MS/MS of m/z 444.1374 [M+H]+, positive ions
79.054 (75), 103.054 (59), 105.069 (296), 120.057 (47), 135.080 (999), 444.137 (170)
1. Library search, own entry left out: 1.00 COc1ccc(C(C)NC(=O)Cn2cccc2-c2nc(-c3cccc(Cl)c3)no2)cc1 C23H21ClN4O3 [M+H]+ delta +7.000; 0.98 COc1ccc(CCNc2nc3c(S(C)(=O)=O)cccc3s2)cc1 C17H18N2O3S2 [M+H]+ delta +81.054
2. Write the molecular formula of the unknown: C25H21N3O3S
3. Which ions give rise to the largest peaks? 135.080 C9H11O+; 105.069 C8H9+; 103.054 C8H7+; 79.054 C6H7+
4. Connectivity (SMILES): c1ccsc1-c1nc2c(c(=O)c3ccccc3n2C)c(=O)n1CCc1ccc(OC)cc1
5. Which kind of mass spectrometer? Orbitrap ID-X
6. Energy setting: stepped or merged NCE 20/30/60
